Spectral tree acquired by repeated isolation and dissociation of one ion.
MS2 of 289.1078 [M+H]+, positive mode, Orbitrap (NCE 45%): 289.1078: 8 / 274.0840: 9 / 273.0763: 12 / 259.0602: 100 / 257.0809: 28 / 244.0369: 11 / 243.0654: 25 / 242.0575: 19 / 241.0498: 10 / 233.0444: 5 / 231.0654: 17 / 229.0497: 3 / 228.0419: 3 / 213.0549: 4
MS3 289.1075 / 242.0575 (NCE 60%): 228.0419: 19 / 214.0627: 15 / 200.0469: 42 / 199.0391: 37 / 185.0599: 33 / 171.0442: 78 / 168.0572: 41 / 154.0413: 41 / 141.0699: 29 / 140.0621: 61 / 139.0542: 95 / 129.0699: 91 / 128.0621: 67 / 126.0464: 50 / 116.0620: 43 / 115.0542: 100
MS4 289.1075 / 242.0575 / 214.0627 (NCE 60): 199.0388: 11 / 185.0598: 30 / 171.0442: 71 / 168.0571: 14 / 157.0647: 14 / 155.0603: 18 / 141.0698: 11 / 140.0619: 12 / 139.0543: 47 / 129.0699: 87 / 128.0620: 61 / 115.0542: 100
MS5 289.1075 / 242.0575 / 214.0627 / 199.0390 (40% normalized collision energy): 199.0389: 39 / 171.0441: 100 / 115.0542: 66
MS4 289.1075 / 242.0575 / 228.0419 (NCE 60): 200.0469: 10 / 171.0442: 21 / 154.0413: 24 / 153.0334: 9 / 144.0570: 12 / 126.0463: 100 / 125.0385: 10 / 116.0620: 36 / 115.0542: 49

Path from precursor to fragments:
C16H17O5+, minus C2H7O gives C14H10O4+, minus CO gives C13H10O3+, minus CH3 gives C12H7O3+
C16H17O5+, minus C2H7O gives C14H10O4+, minus CH2 gives C13H8O4+
{"formula": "C16H16O5", "smiles": "c12c(c(OC)c3ccc(=O)oc3c1OC)C=CC(C)(C)O2", "name": "Racemosin", "main_genus": "Atalantia"}
